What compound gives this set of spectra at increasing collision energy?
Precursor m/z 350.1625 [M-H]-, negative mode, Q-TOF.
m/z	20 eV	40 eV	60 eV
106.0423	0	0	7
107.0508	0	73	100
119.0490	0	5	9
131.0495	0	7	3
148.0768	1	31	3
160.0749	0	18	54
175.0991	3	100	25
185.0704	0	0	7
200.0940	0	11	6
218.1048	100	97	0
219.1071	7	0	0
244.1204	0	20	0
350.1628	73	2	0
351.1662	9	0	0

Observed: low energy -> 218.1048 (C10H12N5O-) base peak; high energy -> 107.0508 (C7H7O-) base peak.
1. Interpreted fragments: 244.1204 C12H14N5O-; 218.1048 C10H12N5O-; 200.0940 C10H10N5-; 175.0991 C9H11N4-; 160.0749 C10H10NO-; 148.0768 C9H10NO-; 107.0508 C7H7O-
2. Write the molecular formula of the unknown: C19H21N5O2
3. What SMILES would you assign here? Cc1nn(C)c(C)c1-c1cc(C(=O)NC2COc3ccccc3C2)[nH]n1
